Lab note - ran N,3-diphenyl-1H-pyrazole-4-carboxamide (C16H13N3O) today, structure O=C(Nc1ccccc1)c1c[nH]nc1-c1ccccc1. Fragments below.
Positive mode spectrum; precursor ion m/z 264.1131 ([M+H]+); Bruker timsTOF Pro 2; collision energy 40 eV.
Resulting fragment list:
Tall, >30%: 144.0450 / 171.0560 [C10H7N2O+]
Medium, 5-30%: 77.0385 [C6H5+] / 94.0658 [C6H8N+] / 116.0500
Short, <5%: 89.0380 / 115.0541 / 128.0504 [C9H6N+] / 130.0287 / 143.0607 [C9H7N2+]
Collision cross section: 159.1
